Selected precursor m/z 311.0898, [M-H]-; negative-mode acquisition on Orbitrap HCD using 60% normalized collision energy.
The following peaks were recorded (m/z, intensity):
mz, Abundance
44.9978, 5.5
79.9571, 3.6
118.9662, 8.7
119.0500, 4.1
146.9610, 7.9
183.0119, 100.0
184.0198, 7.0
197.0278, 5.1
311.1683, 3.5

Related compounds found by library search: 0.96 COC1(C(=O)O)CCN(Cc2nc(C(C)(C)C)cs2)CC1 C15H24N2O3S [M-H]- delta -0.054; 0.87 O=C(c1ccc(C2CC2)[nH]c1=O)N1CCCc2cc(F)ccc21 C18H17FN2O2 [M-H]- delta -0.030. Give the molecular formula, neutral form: C14H12N6O3. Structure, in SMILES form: N(C(=O)c1nccnc1N)c1cccc(N2C(=O)CNC2=O)c1.
